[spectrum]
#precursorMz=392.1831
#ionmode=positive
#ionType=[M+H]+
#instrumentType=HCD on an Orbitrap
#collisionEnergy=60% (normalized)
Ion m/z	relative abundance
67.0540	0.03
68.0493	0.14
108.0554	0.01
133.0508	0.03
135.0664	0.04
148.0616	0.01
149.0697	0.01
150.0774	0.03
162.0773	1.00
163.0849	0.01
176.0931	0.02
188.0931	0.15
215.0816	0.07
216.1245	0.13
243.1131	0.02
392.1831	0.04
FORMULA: C20H21N7O2
SMILES: Cn1cnc2ncnc(N3CCC(N4CC(=O)N(c5ccccc5)C4=O)CC3)c21
NAME: 1-[1-(7-methyl-7H-purin-6-yl)piperidin-4-yl]-3-phenylimidazolidine-2,4-dione
